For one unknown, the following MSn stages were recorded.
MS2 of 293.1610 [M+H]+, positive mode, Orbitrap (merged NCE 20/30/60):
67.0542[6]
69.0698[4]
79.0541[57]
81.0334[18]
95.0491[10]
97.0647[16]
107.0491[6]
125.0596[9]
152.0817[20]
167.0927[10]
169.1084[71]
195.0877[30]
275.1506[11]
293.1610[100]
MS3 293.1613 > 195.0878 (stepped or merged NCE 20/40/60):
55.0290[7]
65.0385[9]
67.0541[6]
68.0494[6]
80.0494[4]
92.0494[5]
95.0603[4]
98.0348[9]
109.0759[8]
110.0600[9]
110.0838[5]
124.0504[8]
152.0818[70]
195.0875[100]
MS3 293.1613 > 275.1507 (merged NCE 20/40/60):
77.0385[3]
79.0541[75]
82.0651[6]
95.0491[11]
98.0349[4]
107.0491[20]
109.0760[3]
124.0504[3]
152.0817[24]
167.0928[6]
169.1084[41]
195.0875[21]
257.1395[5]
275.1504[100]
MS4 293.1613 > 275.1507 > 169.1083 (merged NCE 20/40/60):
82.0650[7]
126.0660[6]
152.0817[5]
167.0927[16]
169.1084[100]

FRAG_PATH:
C14H21N4O3+ -(C6H10O)-> C8H11N4O2+
C14H21N4O3+ -(H2O)-> C14H19N4O2+ -(C7H6O)-> C7H13N4O+
- Suggest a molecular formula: C14H20N4O3
- Compound: 5-{1-[(1S,2R,4R)-7-oxabicyclo[2.2.1]heptane-2-carbonyl]piperidin-4-yl}-2,3-dihydro-1H-1,2,4-triazol-3-one
- Elucidated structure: O=C(C1CC2CCC1O2)N1CCC(c2n[nH]c(=O)[nH]2)CC1
